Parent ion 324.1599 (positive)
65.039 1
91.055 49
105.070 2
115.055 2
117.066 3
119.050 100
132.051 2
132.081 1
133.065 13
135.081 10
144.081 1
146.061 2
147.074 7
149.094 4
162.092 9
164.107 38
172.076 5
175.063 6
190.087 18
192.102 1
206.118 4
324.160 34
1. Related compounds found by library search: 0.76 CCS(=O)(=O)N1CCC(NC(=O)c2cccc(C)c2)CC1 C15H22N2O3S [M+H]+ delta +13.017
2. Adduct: [M+H]+
3. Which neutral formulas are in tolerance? C11H23FN5O3P (+1.1 ppm), C20H21NO3 (+1.5 ppm), C18H23F2NS (+2.2 ppm), C8H21F4N7S (+3.4 ppm); 33 CHNOPSFCl formulas within 10 ppm
4. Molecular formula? C20H21NO3
5. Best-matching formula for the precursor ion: C20H22NO3+
6. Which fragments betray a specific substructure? 91.055 = benzyl/tropylium
7. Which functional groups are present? amide; methoxy; benzene ring
8. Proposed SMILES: COc1ccc2c(c1)CCN(C(=O)CC1OCc3ccccc31)C2
9. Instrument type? Bruker timsTOF Pro 2
10. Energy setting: stepped 20/40/60 eV
11. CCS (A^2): 178.4
